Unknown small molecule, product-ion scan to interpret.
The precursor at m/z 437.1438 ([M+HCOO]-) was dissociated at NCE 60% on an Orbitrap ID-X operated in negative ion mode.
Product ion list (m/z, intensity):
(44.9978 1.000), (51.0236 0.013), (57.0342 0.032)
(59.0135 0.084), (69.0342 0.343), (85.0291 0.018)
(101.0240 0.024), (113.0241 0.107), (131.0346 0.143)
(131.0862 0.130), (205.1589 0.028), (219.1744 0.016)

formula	C20H24O8
name	Vernodalol
smiles	C=CC12COC(=O)C(=C)C1C(O)C(C(=C)C(=O)OC)C(OC(=O)C(=C)CO)C2
main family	Asteraceae
